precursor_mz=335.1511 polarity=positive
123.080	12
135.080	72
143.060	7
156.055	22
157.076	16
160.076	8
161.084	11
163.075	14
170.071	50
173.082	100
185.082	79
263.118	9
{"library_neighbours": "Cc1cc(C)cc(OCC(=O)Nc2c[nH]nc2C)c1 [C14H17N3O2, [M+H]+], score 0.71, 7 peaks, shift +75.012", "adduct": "[M+H]+", "candidate_formulas": "C16H27FO2S2 (+0.5 ppm), C13H23ClF4N2O (+1.0 ppm), C12H23F4N2O2P (+1.5 ppm), C19H18N4O2 (+2.5 ppm), C13H20F2N4O4 (-4.3 ppm); 29 CHNOPSFCl formulas within 5 ppm", "formula": "C19H18N4O2", "groups": "amide, benzene ring", "smiles": "Cc1cc(C)cc(OCC(=O)NN=Cc2cnc3ccccc3n2)c1", "instrument": "Orbitrap ID-X", "collision_energy": "NCE 30%"}
